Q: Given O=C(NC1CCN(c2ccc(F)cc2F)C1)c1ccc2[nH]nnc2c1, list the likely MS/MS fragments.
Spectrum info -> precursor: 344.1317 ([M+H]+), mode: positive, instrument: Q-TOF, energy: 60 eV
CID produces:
	[90.034,100] (C6H4N+)
	[118.029,86]
	[140.031,27] (C7H4F2N+)
	[146.036,21] (C7H4N3O+)
	[63.023,9]
	[142.047,7] (C7H6F2N+)
	[113.020,6] (C6H3F2+)
	[182.079,5] (C10H10F2N+)
	[120.025,5]
	[127.036,3] (C7H5F2+)
	[180.063,3] (C10H8F2N+)
	[148.031,2]
	[62.015,2]
